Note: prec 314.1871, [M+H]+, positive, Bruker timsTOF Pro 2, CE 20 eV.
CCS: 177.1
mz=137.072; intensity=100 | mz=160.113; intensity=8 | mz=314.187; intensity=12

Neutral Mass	313.1790
Formula	C18H23N3O2
Fragments	160.113 C11H14N+; 137.072 C7H9N2O+
Smiles	C(=O)(OCC1CCN(c2ccccc2)C1)c1c(C)nn(C)c1C
Name	(1-phenylpyrrolidin-3-yl)methyl 1,3,5-trimethyl-1H-pyrazole-4-carboxylate
